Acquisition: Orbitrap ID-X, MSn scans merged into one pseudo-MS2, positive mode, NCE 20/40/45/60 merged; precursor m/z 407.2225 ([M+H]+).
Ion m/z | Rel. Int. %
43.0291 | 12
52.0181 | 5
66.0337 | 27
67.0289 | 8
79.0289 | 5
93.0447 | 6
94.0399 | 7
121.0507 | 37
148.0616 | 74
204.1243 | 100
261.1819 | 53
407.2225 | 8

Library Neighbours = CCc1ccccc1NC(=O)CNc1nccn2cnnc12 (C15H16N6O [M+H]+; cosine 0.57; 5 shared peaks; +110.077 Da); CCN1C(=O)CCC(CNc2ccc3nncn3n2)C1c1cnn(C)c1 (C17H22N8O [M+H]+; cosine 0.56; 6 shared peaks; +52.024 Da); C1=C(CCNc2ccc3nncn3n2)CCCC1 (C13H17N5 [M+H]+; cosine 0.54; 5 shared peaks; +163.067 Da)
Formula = C19H30N6O2S
Fragments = 261.1819 C13H21N6+; 204.1243 C10H14N5+; 148.0616 C6H6N5+; 121.0507 C5H5N4+; 66.0337 C4H4N+
Groups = sulfonamide
Smiles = CN(C1CN(c2ccc3nnc(C(C)(C)C)n3n2)C1)S(=O)(=O)C1CCCCC1
